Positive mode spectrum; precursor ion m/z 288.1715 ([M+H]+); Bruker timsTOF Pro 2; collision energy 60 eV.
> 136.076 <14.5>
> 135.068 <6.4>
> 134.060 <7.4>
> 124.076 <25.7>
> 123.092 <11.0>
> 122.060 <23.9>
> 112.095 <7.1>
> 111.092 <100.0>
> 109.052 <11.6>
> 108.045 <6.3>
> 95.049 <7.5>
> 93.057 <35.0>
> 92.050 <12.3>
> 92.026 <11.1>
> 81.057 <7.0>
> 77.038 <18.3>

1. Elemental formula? C16H21N3O2
2. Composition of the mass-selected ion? C16H22N3O2+
3. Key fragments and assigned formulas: 124.076 C7H10NO+; 122.060 C7H8NO+; 111.092 C6H11N2+; 93.057 C6H7N+; 77.038 C6H5+
4. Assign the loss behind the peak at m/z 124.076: C9H12N2O
5. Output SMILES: COc1ccc(NC(=O)CCn2nc(C)c(C)c2C)cc1
